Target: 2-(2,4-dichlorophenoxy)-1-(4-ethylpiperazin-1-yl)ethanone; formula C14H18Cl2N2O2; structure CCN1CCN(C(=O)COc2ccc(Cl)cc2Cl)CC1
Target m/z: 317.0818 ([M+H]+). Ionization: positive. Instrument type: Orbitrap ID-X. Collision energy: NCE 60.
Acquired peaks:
#m/e height
44.050 7
56.050 83
58.065 100
68.050 11
69.057 7
70.065 12
71.073 92
72.081 36
84.081 33
85.052 5
113.084 8
113.108 5
115.123 12
139.006 5
146.977 5
174.972 8
